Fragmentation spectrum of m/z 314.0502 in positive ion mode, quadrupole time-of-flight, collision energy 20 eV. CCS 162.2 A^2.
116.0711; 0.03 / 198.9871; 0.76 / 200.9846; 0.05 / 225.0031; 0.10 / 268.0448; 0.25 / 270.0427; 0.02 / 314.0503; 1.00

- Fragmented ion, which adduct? [M+H]+
- Formula: C12H16BrN3O2
- Name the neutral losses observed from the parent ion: CH2O2 (formic acid (or H2O + CO)) to 268.0448
- Enter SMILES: CC(C(=O)O)N1CCN(c2ccc(Br)cn2)CC1
- Proper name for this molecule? 2-[4-(5-bromopyridin-2-yl)piperazin-1-yl]propanoic acid
